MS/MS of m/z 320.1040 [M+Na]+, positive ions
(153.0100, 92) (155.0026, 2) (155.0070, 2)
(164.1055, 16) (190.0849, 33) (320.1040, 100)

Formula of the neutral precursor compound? C13H19N3O3S. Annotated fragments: 190.0849 C9H13NNaO2+; 164.1055 C8H15NNaO+; 153.0100 C4H6N2NaOS+. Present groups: methoxy, urea, thiazole. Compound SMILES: COc1cnc(NC(=O)NC2(C3CCCCO3)CC2)s1. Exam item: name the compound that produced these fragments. 1-(5-methoxy-1,3-thiazol-2-yl)-3-[1-(oxan-2-yl)cyclopropyl]urea. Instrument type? Bruker timsTOF Pro 2. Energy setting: 20 eV. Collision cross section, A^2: 177.6.
